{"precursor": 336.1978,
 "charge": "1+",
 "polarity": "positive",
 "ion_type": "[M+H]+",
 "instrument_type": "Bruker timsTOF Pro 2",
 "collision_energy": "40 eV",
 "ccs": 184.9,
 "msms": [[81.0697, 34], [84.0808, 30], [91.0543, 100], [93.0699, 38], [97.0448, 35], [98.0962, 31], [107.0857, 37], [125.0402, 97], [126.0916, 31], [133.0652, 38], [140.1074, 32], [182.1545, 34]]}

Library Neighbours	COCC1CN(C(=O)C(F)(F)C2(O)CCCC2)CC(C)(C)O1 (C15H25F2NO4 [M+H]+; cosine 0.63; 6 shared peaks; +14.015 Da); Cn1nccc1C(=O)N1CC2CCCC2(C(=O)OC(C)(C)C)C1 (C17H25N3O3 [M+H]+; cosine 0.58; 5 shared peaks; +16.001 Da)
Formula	C19H26FNO3
Name	2-(3-fluorophenoxy)-1-[3-(oxan-4-yl)azepan-1-yl]ethan-1-one
Smiles	O=C(COc1cccc(F)c1)N1CCCCC(C2CCOCC2)C1
